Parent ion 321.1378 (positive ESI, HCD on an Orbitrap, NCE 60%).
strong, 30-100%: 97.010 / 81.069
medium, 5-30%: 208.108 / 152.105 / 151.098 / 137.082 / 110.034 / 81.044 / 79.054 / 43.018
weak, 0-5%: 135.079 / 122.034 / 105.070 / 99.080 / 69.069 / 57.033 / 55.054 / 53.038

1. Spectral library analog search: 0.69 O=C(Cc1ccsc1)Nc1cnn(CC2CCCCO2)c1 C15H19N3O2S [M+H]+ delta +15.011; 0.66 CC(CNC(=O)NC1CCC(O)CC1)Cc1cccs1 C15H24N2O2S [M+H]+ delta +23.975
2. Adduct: [M+H]+
3. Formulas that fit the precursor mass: C15H20N4O2S (-0.5 ppm), C13H22FN2O4P (+1.3 ppm), C11H23ClF2N2O4 (-2.9 ppm), C9H23Cl2FN6O (+3.4 ppm), C14H24O6S (+3.6 ppm); 24 CHNOPSFCl formulas within 5 ppm
4. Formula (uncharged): C15H20N4O2S
5. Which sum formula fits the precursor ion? C15H21N4O2S+
6. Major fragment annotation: 208.108 C10H14N3O2+, 152.105 C7H12N4+, 137.082 C6H9N4+, 110.034 C4H4N3O+, 97.010 C5H5S+, 81.069 C6H9+, 79.054 C6H7+, 43.018 C2H3O+
7. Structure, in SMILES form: N(C(=O)NCc1cccs1)c1cnn(CC2CCCCO2)c1
